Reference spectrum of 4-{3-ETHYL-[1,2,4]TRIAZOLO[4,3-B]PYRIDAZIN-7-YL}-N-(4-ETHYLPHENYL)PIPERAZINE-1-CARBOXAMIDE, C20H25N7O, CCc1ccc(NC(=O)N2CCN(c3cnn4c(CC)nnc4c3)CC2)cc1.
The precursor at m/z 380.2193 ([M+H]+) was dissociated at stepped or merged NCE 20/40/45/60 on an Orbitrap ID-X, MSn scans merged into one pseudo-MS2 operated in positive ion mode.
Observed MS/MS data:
data:
  380.219: 999
  233.151: 985
  206.140: 168
  190.109: 144
  70.065: 89
  163.098: 67
  56.049: 64
  111.092: 40
  109.076: 37
  122.071: 28
  149.082: 26
  84.068: 24
  128.082: 23
  176.093: 23
  44.049: 22
  123.092: 21
